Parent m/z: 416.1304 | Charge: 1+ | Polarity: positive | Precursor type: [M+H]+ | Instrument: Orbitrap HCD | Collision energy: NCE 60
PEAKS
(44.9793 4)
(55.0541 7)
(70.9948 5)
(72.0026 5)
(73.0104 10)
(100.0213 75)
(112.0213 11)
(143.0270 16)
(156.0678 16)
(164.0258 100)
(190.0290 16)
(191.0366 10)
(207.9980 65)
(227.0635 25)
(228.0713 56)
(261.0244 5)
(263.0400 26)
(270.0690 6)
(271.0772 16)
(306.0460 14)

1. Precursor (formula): C20H23ClN5OS+
2. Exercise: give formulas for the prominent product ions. 143.0270 C5H7N2OS+; 100.0213 C4H6NS+; 55.0541 C4H7+
3. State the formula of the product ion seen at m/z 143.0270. C5H7N2OS+
4. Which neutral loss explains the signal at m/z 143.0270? C15H16ClN3
5. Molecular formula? C20H22ClN5OS
6. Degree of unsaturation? 12
7. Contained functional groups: amide; benzene ring; thiazole; aryl chloride
8. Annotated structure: Cc1nc(-c2nnn(-c3ccc(Cl)cc3)c2C)sc1C(=O)NC1CCCCC1
